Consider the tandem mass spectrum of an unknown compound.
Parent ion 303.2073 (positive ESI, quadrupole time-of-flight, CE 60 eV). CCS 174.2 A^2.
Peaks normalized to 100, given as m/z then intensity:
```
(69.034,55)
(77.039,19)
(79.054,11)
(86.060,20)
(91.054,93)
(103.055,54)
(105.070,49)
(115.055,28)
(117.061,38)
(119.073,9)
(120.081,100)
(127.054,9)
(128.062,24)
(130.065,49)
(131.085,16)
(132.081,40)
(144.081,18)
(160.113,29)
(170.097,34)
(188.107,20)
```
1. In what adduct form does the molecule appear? [M+H]+
2. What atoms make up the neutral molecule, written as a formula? C18H26N2O2
3. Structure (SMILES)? O=C1CCCN1CC(NCC1CCCCO1)c1ccccc1
